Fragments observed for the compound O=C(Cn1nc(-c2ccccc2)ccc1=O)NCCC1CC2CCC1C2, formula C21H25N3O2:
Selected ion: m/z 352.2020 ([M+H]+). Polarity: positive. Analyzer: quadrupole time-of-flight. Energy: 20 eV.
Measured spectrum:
MZ | I(rel)
140.145 | 3
185.072 | 19
213.067 | 100
352.202 | 6
CCS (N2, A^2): 192.8
